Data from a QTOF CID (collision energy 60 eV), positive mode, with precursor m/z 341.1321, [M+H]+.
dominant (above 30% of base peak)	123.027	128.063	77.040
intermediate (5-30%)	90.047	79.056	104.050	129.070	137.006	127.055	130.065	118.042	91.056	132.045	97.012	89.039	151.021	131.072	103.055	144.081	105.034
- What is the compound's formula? C19H20N2O2S
- Structure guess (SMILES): O=C(NC1CC1)c1ccc(CNC(=O)c2sccc2C2CC2)cc1
